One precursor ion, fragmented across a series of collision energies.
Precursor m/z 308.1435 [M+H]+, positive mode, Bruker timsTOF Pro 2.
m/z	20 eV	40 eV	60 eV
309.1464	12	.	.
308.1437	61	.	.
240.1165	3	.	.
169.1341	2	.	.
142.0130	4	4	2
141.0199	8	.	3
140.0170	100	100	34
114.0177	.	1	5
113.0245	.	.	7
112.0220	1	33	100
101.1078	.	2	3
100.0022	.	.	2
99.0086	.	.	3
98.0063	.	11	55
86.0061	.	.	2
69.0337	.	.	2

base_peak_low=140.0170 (C6H6NOS+); base_peak_high=112.0220 (C5H6NS+)
What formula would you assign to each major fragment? 140.0170 C6H6NOS+, 112.0220 C5H6NS+, 98.0063 C4H4NS+. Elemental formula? C15H21N3O2S. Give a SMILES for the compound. O=C(CCc1nccs1)N1CCCN(C(=O)C2CC2)CC1. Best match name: 1-(4-cyclopropanecarbonyl-1,4-diazepan-1-yl)-3-(1,3-thiazol-2-yl)propan-1-one.
